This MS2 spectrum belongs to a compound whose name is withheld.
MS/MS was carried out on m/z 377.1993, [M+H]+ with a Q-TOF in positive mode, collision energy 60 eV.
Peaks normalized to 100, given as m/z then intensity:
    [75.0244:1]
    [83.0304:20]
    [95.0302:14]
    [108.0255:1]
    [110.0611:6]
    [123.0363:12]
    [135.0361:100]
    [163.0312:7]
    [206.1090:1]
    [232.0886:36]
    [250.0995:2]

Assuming [M+H]+, subtracting the adduct gives 377.1993 - 1.0073 = 376.1920 Da for the neutral.
67 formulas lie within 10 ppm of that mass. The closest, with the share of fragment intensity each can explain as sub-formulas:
C20H29N2O3P +1.2 ppm, 82%
C19H25FN4O3 +2.5 ppm, 100%
C17H27F3N4S +3.1 ppm, 82%
C19H25F5N2 -4.7 ppm, 92%
Fragment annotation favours C19H25FN4O3, with a +2.5 ppm error and RDBE of 9.
Fragment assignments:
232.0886 C12H11FN3O+, loss of C7H15NO2
95.0302 C6H4F+, loss of C13H22N4O3
Q: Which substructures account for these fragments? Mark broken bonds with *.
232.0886 *C(=O)c1nc(CCC)n(-c2ccccc2F)n1
95.0302 *c1ccccc1F
The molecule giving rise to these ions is CCCc1nc(C(=O)N2CCCC(OCCO)C2)nn1-c1ccccc1F (C19H25FN4O3).
